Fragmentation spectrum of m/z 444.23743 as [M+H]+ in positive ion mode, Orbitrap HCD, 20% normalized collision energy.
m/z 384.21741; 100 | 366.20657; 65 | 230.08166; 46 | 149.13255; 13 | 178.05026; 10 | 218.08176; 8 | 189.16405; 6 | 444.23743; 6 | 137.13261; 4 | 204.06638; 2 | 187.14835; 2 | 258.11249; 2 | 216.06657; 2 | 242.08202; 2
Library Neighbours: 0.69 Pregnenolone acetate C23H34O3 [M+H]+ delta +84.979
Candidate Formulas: C17H37N3O8S (0.0 ppm), C18H36ClF2N5OS (+1.0 ppm), C25H33NO6 (-1.4 ppm); 48 CHNOPSFCl formulas within 5 ppm
Formula: C25H33NO6
Fragments: 384.21741 C23H30NO4+; 366.20657 C23H28NO3+; 230.08166 C13H12NO3+; 218.08176 C12H12NO3+; 189.16405 C14H21+; 178.05026 C9H8NO3+; 149.13255 C11H17+; 137.13261 C10H17+
Smiles: CC(=O)OC1C(O)CC2(C)C(CCC(C)C23Cc2c(O)cc4c(c2O3)CNC4=O)C1(C)C
Name: Chartarlactam K
Reported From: Stachybotrys chartarum
